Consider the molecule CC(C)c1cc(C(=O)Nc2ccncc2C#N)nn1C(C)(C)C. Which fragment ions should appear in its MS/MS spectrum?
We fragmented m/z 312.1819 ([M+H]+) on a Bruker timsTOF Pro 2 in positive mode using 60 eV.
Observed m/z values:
strong (>30%) | 120.0563 137.0717
medium (5-30%) | 93.0456 94.0533 122.0481
